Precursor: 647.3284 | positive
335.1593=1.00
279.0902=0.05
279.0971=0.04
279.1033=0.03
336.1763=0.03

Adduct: [2M+Na]+
Neutral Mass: 312.1699
Formula: C16H20N6O
Fragments: 335.1593 C16H20N6NaO+; 279.0971 C12H12N6NaO+
Smiles: CC1(C)CN(C(=O)c2nc3n(n2)CCCN3)C1c1ccncc1
Instrument: Bruker timsTOF Pro 2
Collision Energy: 60 eV
Ccs: 262.7
